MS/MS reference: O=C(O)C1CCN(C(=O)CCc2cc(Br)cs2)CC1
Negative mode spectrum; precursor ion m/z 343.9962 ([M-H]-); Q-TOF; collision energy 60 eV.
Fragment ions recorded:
78.919	100 [Br-]
109.012	4 [C6H5S-]
128.070	14 [C6H10NO2-]
160.906	8 [C4H2BrS-]
